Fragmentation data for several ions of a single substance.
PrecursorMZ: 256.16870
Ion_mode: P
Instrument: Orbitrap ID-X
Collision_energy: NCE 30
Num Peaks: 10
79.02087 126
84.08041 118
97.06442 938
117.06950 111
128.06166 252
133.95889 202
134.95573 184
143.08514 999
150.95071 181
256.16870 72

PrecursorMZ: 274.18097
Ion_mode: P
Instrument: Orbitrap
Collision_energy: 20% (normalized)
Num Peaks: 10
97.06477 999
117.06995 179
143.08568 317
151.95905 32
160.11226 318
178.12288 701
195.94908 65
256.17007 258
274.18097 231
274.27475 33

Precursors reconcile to 273.1720 from 256.16870 as [M+H-H2O]+; 273.1737 from 274.18097 as [M+H]+.
FORMULA	C17H23NO2
FRAGMENTS	from the [M+H-H2O]+ precursor, 143.08514 C11H11+; 128.06166 C10H8+; 117.06950 C9H9+; 97.06442 C6H9O+; 84.08041 C5H10N+
SMILES	CC1(C)CC1C(=O)NCC1CCC(c2ccccc2)O1
